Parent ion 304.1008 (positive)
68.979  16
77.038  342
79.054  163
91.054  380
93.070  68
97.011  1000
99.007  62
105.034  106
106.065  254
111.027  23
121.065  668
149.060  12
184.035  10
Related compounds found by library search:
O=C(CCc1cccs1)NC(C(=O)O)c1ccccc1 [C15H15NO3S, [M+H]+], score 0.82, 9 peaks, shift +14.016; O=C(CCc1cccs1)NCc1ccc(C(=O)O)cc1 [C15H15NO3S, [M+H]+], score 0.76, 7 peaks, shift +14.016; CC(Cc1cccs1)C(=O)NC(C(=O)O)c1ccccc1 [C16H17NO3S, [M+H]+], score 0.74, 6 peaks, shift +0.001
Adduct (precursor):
[M+H]+
Possible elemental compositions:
C16H17NO3S (+2.0 ppm), C11H17F4NO2S (+6.3 ppm), C15H20Cl2FN (-7.1 ppm), C9H17F3N3O3P (-8.0 ppm); 45 CHNOPSFCl formulas within 10 ppm
Elemental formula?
C16H17NO3S
State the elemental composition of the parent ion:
C16H18NO3S+
What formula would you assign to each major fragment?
121.065 C8H9O+; 97.011 C5H5S+; 91.054 C7H7+
In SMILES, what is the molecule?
COC(=O)C(NC(=O)CCc1cccs1)c1ccccc1
Instrument:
Bruker timsTOF Pro 2
CE:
60 eV
CCS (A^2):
164.5
